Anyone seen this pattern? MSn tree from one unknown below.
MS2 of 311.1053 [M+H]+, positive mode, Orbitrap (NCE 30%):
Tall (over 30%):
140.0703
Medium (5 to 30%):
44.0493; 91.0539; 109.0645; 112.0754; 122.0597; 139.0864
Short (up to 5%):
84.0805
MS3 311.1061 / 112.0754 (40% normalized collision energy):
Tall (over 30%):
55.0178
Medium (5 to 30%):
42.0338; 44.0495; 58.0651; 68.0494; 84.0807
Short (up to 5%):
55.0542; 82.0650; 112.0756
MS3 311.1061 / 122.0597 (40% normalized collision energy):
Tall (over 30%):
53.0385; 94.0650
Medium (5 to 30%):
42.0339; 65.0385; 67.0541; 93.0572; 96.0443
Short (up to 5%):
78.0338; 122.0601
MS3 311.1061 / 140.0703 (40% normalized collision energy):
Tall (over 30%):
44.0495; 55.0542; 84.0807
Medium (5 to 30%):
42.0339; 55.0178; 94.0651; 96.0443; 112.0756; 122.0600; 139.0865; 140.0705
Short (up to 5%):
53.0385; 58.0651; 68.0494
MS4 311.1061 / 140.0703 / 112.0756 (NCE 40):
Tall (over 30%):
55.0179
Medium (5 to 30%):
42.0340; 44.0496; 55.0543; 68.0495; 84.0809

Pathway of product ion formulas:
C14H19N2O4S+, minus C8H9NO3S gives C6H10NO+
C14H19N2O4S+, minus C7H11NO3S gives C7H8NO+
C14H19N2O4S+, minus C7H9NO2S gives C7H10NO2+, minus CO gives C6H10NO+
FORMULA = C14H18N2O4S
SMILES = O=C1CC(C(=O)NS(=O)(=O)c2ccccc2C)CCN1C
